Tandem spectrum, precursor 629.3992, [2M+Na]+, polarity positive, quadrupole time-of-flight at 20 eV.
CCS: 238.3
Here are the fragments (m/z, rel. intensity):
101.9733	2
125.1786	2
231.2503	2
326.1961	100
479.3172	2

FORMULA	C16H25N5O
